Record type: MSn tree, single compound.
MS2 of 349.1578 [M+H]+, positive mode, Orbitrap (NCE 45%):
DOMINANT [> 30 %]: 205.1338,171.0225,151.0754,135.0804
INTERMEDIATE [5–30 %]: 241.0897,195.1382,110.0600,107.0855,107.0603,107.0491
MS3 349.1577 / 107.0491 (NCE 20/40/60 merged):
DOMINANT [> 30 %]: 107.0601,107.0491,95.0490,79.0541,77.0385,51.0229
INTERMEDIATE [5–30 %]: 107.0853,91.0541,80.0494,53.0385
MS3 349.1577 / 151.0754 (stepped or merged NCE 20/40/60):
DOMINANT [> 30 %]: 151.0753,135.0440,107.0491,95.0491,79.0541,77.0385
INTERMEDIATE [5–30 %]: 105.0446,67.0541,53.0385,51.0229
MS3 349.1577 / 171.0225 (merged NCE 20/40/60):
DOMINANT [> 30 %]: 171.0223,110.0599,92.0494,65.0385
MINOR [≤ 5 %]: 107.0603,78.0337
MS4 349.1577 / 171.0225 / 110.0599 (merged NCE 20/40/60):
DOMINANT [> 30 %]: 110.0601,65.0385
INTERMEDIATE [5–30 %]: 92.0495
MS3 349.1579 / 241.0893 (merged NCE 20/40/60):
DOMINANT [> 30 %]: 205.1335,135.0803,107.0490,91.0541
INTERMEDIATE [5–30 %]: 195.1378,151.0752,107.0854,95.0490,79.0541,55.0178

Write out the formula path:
C18H25N2O3S+, minus C12H18O gives C6H7N2O2S+
C18H25N2O3S+, minus C6H8N2 gives C12H17O3S+
Q: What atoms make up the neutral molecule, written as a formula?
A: C18H24N2O3S
Q: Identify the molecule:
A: 3-isopropyl-4-propoxy-N-(2-pyridinylmethyl)benzenesulfonamide
Q: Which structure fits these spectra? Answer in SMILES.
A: c1cccnc1CNS(=O)(=O)c1ccc(OCCC)c(C(C)C)c1
